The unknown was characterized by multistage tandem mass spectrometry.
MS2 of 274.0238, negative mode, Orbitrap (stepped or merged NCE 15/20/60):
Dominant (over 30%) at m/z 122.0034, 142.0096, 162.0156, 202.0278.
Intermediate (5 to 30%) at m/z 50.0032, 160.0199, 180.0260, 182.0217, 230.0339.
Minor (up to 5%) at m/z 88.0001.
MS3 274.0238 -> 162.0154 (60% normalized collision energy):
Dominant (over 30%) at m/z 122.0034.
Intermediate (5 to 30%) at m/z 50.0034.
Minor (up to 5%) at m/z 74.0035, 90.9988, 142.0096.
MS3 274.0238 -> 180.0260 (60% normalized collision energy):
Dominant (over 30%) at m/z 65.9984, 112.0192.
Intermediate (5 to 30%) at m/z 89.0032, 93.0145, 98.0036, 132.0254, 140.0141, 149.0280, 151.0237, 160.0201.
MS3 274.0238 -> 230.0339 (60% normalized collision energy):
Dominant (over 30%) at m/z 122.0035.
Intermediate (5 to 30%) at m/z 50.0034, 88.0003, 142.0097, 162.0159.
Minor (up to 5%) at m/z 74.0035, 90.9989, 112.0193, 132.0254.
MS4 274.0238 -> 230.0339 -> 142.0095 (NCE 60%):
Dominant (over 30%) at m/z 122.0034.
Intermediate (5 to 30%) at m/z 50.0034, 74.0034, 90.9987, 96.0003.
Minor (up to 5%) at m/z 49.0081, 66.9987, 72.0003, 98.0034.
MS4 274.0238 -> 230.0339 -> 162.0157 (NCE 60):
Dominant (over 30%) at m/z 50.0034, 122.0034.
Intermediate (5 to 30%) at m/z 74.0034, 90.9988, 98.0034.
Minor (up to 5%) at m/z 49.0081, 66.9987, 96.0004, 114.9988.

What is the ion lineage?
C10H4F4N3O2- -(CO2)-> C9H4F4N3-
- Which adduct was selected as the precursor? [M-H]-
- Formula: C10H5F4N3O2
- Please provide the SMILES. O=C(O)c1nnn(-c2ccc(F)cc2)c1C(F)(F)F
